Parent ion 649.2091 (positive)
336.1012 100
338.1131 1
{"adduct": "[2M+Na]+", "formula": "C18H16FNO3", "instrument": "Bruker timsTOF Pro 2", "collision_energy": "20 eV", "ccs": "253.7"}
